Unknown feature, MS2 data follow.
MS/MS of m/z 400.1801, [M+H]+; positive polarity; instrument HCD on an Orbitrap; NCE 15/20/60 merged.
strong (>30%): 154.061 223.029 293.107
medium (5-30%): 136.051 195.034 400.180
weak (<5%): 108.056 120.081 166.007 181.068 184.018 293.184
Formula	C20H25N5O2S
Smiles	CC(C)CCn1c(SCC(=O)N(C)c2ccccc2)nc2cn(C)nc2c1=O
